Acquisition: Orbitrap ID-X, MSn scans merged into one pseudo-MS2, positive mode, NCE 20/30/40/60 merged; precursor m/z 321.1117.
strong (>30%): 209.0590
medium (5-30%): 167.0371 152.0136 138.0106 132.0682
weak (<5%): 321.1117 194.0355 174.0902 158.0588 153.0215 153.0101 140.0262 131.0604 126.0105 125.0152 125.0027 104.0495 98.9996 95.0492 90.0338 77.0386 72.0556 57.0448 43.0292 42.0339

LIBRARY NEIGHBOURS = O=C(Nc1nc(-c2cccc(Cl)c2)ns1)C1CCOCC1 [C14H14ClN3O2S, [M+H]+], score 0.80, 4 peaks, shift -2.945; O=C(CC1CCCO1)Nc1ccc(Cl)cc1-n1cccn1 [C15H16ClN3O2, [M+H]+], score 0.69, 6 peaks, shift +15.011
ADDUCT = [M+H]+
FORMULA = C15H17ClN4O2
PRECURSOR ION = C15H18ClN4O2+
FRAGMENTS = 209.0590 C9H10ClN4+, 158.0588 C8H6N4+, 42.0339 C2H4N+
GROUPS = amide; benzene ring; aryl chloride
SMILES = Cn1nc(-c2ccccc2Cl)nc1NC(=O)C1CCOCC1
